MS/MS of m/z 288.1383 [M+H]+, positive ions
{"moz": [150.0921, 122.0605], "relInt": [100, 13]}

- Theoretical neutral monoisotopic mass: 287.1304
- Candidate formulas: C20H17NO (0.0 ppm), C9H22FN3O4S (-1.7 ppm), C12H21N3O3S (+2.3 ppm), C14H22ClNO3 (+7.7 ppm); 25 CHNOPSFCl formulas within 10 ppm
- From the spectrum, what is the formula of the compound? C12H21N3O3S
- Fragment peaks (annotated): 150.0921 C9H12NO+; 122.0605 C7H8NO+
- Unsaturation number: 4
- Candidate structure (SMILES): CCn1c(C)cc(C(=O)NCC(C)S(N)(=O)=O)c1C
- Give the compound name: 1-ethyl-2,5-dimethyl-N-(2-sulfamoylpropyl)-1H-pyrrole-3-carboxamide
- MS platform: Bruker timsTOF Pro 2
- Energy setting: 40 eV
- Collision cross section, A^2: 165.9
